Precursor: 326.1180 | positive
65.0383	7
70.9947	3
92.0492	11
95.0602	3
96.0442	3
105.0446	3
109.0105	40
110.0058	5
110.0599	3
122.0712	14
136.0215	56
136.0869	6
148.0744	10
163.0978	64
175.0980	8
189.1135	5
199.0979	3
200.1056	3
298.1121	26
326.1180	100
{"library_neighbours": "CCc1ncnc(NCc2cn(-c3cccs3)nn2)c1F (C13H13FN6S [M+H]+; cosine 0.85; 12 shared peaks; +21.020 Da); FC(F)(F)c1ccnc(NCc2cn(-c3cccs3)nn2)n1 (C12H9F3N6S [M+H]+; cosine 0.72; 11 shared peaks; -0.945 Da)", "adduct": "[M+H]+", "formula": "C15H15N7S", "smiles": "Cc1cc(NCc2cn(-c3cccs3)nn2)n2nc(C)cc2n1", "instrument": "Orbitrap ID-X", "collision_energy": "stepped or merged NCE 15/20/60"}
